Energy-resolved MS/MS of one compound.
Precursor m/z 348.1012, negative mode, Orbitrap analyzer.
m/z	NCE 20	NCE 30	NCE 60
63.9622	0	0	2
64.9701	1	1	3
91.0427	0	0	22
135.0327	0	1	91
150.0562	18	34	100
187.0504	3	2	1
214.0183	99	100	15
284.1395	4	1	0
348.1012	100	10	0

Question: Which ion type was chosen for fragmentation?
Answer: [M-H]-
Question: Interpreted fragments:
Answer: 214.0183 C8H8NO4S-; 91.0427 C6H5N-
Question: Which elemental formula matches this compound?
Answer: C16H19N3O4S
Question: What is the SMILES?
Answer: COC(=O)c1ccc(S(=O)(=O)NCc2cnn3c2CCCC3)cc1
